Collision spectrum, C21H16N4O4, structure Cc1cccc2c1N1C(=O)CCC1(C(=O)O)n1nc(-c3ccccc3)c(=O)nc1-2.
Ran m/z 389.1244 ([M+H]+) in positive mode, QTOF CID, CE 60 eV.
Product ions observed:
<pre>
• [77.039,66%]
• [119.061,60%]
• [143.062,60%]
• [155.062,47%]
• [156.069,44%]
• [169.077,49%]
• [171.092,100%]
• [273.114,54%]
</pre>
